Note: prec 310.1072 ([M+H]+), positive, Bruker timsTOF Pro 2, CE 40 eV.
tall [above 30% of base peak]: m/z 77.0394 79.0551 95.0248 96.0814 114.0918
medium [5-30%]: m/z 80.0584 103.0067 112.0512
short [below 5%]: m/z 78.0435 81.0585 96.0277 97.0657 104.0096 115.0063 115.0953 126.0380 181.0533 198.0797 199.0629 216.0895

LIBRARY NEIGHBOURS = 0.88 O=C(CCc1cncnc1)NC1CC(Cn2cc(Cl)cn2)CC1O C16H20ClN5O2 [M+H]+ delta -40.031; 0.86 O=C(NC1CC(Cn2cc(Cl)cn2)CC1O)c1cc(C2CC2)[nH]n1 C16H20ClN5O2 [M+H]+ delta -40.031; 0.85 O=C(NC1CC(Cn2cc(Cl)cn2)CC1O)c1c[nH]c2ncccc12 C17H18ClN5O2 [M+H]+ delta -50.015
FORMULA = C13H16ClN5O2
FRAGMENTS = 114.0918 C6H12NO+, 112.0512 C4H6N3O+, 103.0067 C3H4ClN2+, 97.0657 C6H9O+, 96.0814 C6H10N+, 95.0248 C4H3N2O+, 79.0551 C6H7+, 77.0394 C6H5+
SMILES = O=C(NC1CC(Cn2cc(Cl)cn2)CC1O)c1cn[nH]c1
